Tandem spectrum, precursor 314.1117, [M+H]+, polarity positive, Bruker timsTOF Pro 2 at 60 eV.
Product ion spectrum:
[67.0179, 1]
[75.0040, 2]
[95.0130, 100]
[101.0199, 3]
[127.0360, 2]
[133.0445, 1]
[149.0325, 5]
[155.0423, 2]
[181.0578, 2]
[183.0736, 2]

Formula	C14H14F3N3O2
Smiles	O=C(c1ccco1)N1CCCC(c2cc(C(F)(F)F)[nH]n2)C1
